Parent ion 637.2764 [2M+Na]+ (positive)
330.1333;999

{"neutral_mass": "307.1433", "formula": "C17H17N5O", "instrument": "Bruker timsTOF Pro 2", "collision_energy": "20 eV", "ccs": "238.9"}
